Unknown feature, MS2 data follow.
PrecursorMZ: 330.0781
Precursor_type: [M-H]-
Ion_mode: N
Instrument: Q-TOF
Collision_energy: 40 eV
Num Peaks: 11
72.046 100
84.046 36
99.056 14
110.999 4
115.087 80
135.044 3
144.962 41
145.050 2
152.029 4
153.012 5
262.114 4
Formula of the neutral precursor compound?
C14H19Cl2N3O2
Structure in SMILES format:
CNC(=O)CCN(C)C(=O)NC(C)c1ccc(Cl)cc1Cl
